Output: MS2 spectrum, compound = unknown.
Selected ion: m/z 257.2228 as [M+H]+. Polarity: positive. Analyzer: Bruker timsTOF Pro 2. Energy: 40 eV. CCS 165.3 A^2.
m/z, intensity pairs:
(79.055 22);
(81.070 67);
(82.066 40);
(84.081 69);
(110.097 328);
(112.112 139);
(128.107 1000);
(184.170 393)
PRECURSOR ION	C14H29N2O2+
FRAGMENTS	184.170 C11H22NO+, 128.107 C7H14NO+, 112.112 C7H14N+, 110.097 C7H12N+, 84.081 C5H10N+
DIAGNOSTIC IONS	84.081 = tetrahydropyridinium (piperidine type)
FORMULA	C14H28N2O2
GROUPS	amide; tertiary amine; piperidine
SMILES	CC(C)COC1CCN(C(C)C(=O)N(C)C)CC1
